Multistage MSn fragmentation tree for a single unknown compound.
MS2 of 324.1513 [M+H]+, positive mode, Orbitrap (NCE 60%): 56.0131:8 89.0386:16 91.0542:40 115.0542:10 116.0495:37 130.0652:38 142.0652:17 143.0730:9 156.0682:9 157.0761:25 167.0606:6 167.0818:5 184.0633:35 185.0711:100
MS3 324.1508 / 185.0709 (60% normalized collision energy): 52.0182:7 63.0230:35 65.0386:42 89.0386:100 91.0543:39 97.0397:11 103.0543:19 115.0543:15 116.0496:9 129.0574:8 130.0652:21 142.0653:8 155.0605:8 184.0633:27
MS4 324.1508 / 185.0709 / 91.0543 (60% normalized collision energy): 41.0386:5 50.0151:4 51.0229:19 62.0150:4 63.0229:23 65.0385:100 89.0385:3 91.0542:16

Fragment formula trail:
C19H19FN3O+, minus C8H10FN gives C11H9N2O+, minus C4H2N2O gives C7H7+
- Molecular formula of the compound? C19H18FN3O
- Translate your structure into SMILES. Fc1ccccc1CCNCc1cccc(Oc2ncccn2)c1
